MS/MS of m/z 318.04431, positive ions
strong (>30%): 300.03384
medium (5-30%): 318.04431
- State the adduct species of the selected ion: [M+H]+
- Mass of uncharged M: 317.0374
- Predicted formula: C17H13Cl2NO
- Fragment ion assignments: 300.03384 C17H12Cl2N+
- Structure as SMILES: c1(Cl)ccc(C(O)Cc2ccc3ccccc3n2)cc1Cl
- Instrument: Orbitrap ID-X
- CE: 20% (normalized)
